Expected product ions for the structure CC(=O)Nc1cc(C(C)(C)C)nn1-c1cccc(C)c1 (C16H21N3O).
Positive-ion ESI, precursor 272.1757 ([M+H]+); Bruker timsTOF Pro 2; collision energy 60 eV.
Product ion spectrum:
mz,intensity
214.1347,75
200.1196,21
174.1054,14
173.1084,14
157.0788,9
147.0922,21
146.0841,7
145.0769,13
142.0533,7
132.0695,100
130.0660,31
120.0818,51
107.0734,13
106.0657,21
104.0511,10
103.0555,11
91.0548,21
77.0392,12
